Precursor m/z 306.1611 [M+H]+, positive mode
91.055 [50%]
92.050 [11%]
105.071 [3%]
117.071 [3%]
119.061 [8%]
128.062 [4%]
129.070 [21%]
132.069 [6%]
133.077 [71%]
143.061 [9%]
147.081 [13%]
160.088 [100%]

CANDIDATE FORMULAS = C8H22ClF2N7O (-1.4 ppm), C19H19N3O (+3.3 ppm), C12H16FN9 (+8.4 ppm); 21 CHNOPSFCl formulas within 10 ppm
FORMULA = C19H19N3O
FRAGMENTS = 160.088 C9H10N3+, 147.081 C10H11O+, 143.061 C9H7N2+, 129.070 C10H9+, 128.062 C10H8+, 105.071 C8H9+, 92.050 C6H6N+, 91.055 C7H7+
SMILES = O=C(CCCc1ccccc1)Nc1ccccc1-n1cccn1
INSTRUMENT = Bruker timsTOF Pro 2
COLLISION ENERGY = 40 eV
CCS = 169.2
